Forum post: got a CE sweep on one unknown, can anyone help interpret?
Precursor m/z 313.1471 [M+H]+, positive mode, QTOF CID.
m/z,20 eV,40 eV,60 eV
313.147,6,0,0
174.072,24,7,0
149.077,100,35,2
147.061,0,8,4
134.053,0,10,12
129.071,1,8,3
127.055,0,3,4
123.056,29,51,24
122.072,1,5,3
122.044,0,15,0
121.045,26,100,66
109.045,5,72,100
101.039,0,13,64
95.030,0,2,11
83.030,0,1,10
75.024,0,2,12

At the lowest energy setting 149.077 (C10H10F+) is the base peak; at the highest, 109.045 (C7H6F+) is.
Which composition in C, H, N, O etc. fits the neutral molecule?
C17H17FN4O
Best-matching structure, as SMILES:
Cc1cn(C)nc1-c1nc(C2(c3ccc(F)cc3)CCC2)no1
